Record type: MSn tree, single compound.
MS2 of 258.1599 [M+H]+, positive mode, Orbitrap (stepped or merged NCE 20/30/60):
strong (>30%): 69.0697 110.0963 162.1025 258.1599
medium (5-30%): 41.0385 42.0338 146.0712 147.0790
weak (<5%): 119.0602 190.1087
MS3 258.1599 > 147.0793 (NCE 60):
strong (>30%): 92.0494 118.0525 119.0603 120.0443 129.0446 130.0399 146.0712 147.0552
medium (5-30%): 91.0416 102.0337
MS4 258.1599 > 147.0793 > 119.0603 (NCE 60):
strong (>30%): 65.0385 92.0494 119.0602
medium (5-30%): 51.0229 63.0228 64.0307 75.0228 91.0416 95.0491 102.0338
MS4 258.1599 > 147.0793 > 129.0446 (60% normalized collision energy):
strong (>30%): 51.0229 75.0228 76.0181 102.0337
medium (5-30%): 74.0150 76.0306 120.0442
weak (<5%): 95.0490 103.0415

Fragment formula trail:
C15H20N3O+ -(C7H11O)-> C8H9N3+ -(CH2N)-> C7H7N2+
C15H20N3O+ -(C7H11O)-> C8H9N3+ -(H4N)-> C8H5N2+
Formula: C15H19N3O
Name: N-methyl-N-(1-methyl-1H-1,3-benzodiazol-2-yl)cyclopentanecarboxamide
Smiles: CN(C(=O)C1CCCC1)c1nc2ccccc2n1C
